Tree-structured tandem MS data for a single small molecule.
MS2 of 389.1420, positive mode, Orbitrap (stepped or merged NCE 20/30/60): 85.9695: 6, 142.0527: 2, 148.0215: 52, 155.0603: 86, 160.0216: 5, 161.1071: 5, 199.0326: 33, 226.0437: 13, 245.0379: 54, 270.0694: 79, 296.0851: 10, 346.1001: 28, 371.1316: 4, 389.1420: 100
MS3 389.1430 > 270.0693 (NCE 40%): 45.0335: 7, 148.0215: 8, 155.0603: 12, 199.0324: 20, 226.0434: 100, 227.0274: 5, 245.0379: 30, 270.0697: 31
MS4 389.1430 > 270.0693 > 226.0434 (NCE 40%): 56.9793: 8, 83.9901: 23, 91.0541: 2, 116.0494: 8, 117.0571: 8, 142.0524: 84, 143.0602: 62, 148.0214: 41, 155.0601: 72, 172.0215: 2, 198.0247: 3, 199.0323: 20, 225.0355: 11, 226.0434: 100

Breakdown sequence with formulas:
C22H21N4OS+ -(C8H9N)-> C14H12N3OS+ -(C2H4O)-> C12H8N3S+
What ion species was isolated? [M+H]+
State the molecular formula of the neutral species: C22H20N4OS
Best-matching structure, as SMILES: O=C(c1csc(-c2cc3ccccc3[nH]2)n1)N1CCN(c2ccccc2)CC1
